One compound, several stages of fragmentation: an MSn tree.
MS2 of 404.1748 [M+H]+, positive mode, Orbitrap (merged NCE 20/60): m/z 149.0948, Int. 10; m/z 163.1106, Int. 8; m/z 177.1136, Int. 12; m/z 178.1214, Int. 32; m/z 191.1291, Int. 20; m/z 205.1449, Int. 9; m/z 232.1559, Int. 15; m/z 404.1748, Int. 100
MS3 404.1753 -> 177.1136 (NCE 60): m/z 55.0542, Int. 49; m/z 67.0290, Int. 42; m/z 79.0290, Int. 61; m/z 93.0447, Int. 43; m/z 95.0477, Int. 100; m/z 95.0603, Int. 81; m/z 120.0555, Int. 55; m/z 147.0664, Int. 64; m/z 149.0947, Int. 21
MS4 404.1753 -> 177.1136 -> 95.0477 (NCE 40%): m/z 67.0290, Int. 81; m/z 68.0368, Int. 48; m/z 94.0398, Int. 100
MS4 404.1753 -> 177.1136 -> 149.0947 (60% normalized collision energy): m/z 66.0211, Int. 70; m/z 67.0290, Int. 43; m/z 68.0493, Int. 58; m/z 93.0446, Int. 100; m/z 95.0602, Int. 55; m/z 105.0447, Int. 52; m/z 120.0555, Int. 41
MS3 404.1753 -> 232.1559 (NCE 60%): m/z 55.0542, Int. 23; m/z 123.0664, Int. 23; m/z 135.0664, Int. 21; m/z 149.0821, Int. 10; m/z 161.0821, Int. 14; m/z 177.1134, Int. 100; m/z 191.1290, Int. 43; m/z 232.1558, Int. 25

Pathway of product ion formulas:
C19H26N5O3S+ -(C10H13NO3S)-> C9H13N4+ -(C5H8N)-> C4H5N3+
C19H26N5O3S+ -(C10H13NO3S)-> C9H13N4+ -(CH2N)-> C8H11N3+
C19H26N5O3S+ -(C7H8O3S)-> C12H18N5+
What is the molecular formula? C19H25N5O3S. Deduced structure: CCC1CN2C=NC(N3CCN(S(=O)(=O)c4cccc(OC)c4)CC3)=CC2=N1. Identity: 1-{2-ETHYL-2H,3H-IMIDAZO[1,2-C]PYRIMIDIN-7-YL}-4-(3-METHOXYBENZENESULFONYL)PIPERAZINE.
